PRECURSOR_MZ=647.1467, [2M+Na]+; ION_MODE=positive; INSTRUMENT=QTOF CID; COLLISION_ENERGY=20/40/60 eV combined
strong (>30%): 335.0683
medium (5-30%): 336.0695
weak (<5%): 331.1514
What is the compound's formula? C13H16N2O5S.
